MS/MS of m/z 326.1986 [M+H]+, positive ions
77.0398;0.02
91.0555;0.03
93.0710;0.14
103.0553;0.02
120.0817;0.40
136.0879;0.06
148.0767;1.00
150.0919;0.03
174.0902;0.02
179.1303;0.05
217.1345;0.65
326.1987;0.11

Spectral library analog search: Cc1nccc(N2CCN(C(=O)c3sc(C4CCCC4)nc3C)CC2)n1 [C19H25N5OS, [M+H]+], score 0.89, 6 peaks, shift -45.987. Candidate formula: C18H23N5O. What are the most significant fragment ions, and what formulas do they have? 217.1345 C13H17N2O+; 179.1303 C9H15N4+; 148.0767 C9H10NO+; 136.0879 C7H10N3+; 120.0817 C8H10N+. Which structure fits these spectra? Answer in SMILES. CCc1ccc(C(=O)N2CCN(c3ccnc(C)n3)CC2)c(C)n1. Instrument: Bruker timsTOF Pro 2. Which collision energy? 40 eV. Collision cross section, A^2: 188.8.
